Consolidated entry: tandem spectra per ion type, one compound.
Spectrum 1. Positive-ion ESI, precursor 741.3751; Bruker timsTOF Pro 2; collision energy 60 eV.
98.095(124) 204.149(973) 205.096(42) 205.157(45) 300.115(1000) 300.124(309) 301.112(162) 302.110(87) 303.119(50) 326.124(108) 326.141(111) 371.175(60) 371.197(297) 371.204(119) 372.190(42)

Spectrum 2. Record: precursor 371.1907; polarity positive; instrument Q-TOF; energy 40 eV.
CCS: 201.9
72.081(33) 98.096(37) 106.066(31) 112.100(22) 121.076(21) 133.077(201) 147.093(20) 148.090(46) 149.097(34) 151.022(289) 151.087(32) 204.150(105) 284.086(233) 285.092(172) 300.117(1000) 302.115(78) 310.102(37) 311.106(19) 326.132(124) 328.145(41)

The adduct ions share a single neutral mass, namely 370.1839 from 741.3751 as [2M+H]+, 370.1834 from 371.1907 as [M+H]+.
formula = C20H26N4OS
fragments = from the [M+H]+ precursor, 300.117 C16H18N3OS+, 285.092 C15H15N3OS+, 284.086 C15H14N3OS+, 151.022 C8H7OS+, 133.077 C8H9N2+
smiles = CCN1CCN(c2ccc(CNC(=O)c3ccc(SC)cc3)cn2)CC1
